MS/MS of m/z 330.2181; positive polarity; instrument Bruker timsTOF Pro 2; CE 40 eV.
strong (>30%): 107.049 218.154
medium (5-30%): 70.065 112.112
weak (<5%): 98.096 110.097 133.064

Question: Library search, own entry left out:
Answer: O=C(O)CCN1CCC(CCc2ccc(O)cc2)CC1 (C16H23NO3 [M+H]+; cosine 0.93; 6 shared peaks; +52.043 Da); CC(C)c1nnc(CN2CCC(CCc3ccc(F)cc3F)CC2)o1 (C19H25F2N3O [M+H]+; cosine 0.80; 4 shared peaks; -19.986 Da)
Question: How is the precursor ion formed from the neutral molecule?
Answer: [M+H]+
Question: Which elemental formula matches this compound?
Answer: C19H27N3O2
Question: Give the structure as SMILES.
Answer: c1cc(O)ccc1CCC1CCN(Cc2nnc(C(C)C)o2)CC1
